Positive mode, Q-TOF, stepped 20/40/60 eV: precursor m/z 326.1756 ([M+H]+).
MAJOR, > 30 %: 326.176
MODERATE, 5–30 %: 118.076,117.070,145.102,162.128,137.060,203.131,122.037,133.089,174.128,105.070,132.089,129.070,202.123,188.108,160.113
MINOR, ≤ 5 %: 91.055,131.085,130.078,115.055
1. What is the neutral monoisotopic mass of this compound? 325.1678
2. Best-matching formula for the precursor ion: C20H24NO3+
3. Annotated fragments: 203.131 C13H17NO+; 174.128 C12H16N+; 162.128 C11H16N+; 145.102 C11H13+; 137.060 C8H9O2+; 133.089 C9H11N+; 122.037 C7H6O2+; 117.070 C9H9+
4. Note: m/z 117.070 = C9H9+
5. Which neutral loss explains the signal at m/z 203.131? C7H7O2
6. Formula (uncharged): C20H23NO3
7. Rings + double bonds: 10
8. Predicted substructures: amide, methoxy, benzene ring, pyrrolidine
9. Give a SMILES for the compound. COc1ccccc1OCC(=O)N1CCC(c2cccc(C)c2)C1
